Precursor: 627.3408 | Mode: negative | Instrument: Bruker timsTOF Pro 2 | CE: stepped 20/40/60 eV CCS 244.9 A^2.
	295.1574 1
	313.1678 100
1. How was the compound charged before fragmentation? [2M-H]-
2. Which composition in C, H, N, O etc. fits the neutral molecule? C17H22N4O2
3. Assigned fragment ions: 313.1678 C17H21N4O2-
4. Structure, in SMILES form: Cc1nc(-c2cccc(CNC(=O)C3CCC(O)CC3)c2)n[nH]1
